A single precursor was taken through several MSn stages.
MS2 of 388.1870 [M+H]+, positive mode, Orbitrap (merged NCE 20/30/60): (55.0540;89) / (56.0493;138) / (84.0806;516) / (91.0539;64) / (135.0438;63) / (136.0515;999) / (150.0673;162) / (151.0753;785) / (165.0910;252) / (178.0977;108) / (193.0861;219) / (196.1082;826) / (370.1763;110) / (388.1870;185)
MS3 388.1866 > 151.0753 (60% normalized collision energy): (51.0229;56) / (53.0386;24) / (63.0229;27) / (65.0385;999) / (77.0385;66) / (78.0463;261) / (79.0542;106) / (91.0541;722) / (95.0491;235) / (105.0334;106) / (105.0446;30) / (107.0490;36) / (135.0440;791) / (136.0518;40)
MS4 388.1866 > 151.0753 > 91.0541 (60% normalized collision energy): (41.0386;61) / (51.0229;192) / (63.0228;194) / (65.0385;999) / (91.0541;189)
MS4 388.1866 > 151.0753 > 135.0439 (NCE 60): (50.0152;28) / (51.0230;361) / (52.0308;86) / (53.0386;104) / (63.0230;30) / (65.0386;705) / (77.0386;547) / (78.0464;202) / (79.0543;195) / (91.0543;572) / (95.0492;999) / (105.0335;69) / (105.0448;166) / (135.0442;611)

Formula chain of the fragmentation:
C20H26N3O5+ -(C11H15N3O3)-> C9H11O2+ -(C2H4O2)-> C7H7+
C20H26N3O5+ -(C11H15N3O3)-> C9H11O2+ -(CH4)-> C8H7O2+
So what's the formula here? C20H25N3O5
Molecular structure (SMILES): COc1cccc(CCC(=O)N2CCC(n3cc(C(=O)O)cn3)CC2)c1OC
